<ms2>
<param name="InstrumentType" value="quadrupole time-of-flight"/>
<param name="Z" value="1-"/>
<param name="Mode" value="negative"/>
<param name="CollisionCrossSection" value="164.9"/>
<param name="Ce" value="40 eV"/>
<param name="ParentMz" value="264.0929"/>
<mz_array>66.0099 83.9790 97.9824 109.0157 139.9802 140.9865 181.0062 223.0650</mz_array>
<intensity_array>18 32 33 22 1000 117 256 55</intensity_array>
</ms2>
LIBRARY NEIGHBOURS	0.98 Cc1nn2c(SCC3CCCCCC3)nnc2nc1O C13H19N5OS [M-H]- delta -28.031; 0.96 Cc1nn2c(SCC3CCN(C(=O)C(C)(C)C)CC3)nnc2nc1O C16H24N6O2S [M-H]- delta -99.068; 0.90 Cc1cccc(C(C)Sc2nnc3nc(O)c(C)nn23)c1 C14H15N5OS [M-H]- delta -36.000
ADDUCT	[M-H]-
NEUTRAL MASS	265.0997
FORMULA	C11H15N5OS
PRECURSOR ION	C11H14N5OS-
FRAGMENTS	223.0650 C9H11N4OS-, 181.0062 C5H3N5OS-
SMILES	Cc1nn2c(SCC3CCCC3)nnc2nc1O
